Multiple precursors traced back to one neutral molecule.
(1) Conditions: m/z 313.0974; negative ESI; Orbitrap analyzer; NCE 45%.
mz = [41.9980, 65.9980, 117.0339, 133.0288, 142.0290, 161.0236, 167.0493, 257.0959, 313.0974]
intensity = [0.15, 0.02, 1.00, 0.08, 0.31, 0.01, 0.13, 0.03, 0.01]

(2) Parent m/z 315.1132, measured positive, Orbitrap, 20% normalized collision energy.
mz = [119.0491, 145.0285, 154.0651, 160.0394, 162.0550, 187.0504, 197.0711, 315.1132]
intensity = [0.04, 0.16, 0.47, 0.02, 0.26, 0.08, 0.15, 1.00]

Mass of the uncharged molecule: 314.1047 from 313.0974 as [M-H]-; 314.1059 from 315.1132 as [M+H]+.
Q: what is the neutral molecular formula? C20H14N2O2. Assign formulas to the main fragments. from the [M-H]- precursor, 142.0290 C9H4NO-, 117.0339 C8H5O-, 41.9980 CNO-. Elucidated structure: O=C(NN=Cc1cccc2ccccc12)c1cc2ccccc2o1.
